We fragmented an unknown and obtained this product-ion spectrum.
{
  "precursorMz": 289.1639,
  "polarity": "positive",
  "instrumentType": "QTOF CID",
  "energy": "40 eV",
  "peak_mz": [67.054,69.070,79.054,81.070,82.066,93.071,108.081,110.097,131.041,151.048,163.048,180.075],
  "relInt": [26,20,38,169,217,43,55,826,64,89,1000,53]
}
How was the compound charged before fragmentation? [M+H]+. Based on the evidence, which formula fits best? C13H19F3N4. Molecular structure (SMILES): Cn1nc(C(F)(F)F)cc1CNC12CCCC1NCC2.
